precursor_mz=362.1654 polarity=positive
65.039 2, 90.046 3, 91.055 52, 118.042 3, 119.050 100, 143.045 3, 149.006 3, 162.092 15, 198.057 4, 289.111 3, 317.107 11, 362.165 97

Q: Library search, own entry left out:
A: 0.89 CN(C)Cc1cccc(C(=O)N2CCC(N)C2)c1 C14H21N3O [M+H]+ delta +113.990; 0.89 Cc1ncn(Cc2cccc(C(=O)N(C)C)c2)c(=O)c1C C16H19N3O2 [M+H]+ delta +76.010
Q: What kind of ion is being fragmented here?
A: [M+H]+
Q: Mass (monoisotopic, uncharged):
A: 361.1572
Q: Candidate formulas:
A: C9H25ClFN9OS (+1.6 ppm), C17H23N5O2S (+2.4 ppm), C13H28FNO7S (+3.0 ppm), C15H22F3N5S (+9.2 ppm); 67 CHNOPSFCl formulas within 10 ppm
Q: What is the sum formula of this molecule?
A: C17H23N5O2S
Q: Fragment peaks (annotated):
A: 162.092 C10H12NO+, 119.050 C8H7O+, 91.055 C7H7+
Q: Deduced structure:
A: CN(C)C(=O)c1cccc(CSc2nnc(N3CCOCC3)n2C)c1
Q: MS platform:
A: Bruker timsTOF Pro 2
Q: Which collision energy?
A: 20/40/60 eV combined
Q: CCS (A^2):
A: 178.8
